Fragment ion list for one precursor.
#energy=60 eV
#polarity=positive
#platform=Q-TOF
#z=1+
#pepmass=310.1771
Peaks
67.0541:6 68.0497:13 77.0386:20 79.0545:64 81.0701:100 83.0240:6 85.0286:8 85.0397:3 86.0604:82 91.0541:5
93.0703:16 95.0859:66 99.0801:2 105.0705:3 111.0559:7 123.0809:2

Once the [M+H]+ adduct is accounted for, M = 310.1771 - 1.0073 = 309.1698 Da.
Taking C15H23N3O4 from the 21 candidates at 10 ppm (+3.1 ppm error, RDBE 6).
Fragment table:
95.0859 C7H11+, loss of C8H13N3O4
86.0604 C4H8NO+, loss of C11H16N2O3
81.0701 C6H9+, loss of C9H15N3O4
79.0545 C6H7+, loss of C9H17N3O4
77.0386 C6H5+, loss of C9H19N3O4
Pretty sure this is Cc1noc(C2CC(O)CN2C(=O)CCC2CCC(C)O2)n1 - formula checks out as C15H23N3O4.
